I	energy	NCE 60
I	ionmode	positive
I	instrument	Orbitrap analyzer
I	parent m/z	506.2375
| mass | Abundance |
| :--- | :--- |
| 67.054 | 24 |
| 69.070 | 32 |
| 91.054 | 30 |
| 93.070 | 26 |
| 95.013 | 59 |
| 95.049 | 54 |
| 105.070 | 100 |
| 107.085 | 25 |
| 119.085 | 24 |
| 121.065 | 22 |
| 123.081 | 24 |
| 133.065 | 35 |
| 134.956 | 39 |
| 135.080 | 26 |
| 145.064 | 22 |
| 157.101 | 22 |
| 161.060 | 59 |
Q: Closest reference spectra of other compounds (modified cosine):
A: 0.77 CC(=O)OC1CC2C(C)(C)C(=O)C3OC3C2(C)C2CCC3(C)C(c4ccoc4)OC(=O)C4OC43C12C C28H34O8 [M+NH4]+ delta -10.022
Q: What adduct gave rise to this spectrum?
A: [M+NH4]+
Q: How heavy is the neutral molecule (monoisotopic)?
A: 488.2046
Q: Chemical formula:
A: C26H32O9
Q: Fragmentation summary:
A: 161.060 C10H9O2+; 105.070 C8H9+; 95.013 C5H3O2+
Q: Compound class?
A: Triterpenoids
Q: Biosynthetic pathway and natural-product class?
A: Terpenoids > Triterpenoids > Limonoids
Q: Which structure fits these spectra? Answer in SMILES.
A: CC1(C)OC(=O)CC(O)C2(C)C1CC(=O)C1(C)C2C(O)CC2(C)C(c3ccoc3)OC(=O)C3OC321
Q: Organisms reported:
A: Clausena excavata
